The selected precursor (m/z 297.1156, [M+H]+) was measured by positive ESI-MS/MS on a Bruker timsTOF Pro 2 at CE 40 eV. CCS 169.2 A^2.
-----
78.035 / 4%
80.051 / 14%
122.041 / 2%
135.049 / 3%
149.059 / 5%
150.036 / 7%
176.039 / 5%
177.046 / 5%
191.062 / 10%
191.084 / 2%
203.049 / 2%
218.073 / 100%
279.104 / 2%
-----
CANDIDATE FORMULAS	C13H22F2OS2 (+1.0 ppm), C8H20N6O2S2 (-2.0 ppm), C16H13FN4O (+3.3 ppm), C12H21FO5S (-3.5 ppm), C13H17FN4OS (-8.1 ppm); 35 CHNOPSFCl formulas within 10 ppm
FORMULA	C16H13FN4O
FRAGMENTS	218.073 C11H9FN3O+
NAME	N-[4-(4-fluorophenyl)-1-methyl-1H-imidazol-5-yl]pyridine-2-carboxamide
SMILES	Cn1cnc(-c2ccc(F)cc2)c1NC(=O)c1ccccn1
